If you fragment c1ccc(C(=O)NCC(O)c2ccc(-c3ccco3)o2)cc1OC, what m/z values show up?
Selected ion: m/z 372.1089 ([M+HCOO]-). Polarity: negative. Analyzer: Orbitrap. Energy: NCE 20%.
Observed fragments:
[192.0657,100] C10H10NO3-, [44.9977,91], [326.1024,72] C18H16NO5-
